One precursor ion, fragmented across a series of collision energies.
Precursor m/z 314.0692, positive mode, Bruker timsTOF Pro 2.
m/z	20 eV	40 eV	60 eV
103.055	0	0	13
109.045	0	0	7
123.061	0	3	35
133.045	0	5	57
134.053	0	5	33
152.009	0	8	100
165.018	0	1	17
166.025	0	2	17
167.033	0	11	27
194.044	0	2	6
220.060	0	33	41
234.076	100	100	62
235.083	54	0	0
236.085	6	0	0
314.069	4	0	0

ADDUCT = [M+H]+
FRAGMENTS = 235.083 C13H14FNS+, 234.076 C13H13FNS+, 220.060 C12H11FNS+
FORMULA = C14H16FNO2S2
SMILES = Cc1sc(C(C)(C)S(C)(=O)=O)nc1-c1ccc(F)cc1
